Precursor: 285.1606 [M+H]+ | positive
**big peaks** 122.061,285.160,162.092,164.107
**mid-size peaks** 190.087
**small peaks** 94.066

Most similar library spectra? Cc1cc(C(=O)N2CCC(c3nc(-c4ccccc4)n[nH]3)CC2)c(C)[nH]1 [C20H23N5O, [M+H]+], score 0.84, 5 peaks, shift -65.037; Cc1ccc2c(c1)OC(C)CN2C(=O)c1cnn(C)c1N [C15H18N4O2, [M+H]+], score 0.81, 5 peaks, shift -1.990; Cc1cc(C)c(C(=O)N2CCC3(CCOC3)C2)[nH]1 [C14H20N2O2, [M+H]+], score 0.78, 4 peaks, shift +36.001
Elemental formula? C17H20N2O2
Elemental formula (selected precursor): C17H21N2O2+
Structure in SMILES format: CCc1[nH]ccc1C(=O)N1CC(C)Oc2cc(C)ccc21
MS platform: Bruker timsTOF Pro 2
CE: 20 eV
Collision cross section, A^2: 166.3
